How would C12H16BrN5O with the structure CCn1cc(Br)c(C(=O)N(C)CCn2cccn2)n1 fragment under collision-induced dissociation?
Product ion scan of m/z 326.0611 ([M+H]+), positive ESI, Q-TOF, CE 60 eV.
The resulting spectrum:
mass=172.9352;height=999 C4H2BrN2O+
mass=200.9664;height=263 C6H6BrN2O+
mass=116.9340;height=54
mass=66.0109;height=34
mass=117.9292;height=25
mass=229.9929;height=21 C7H9BrN3O+
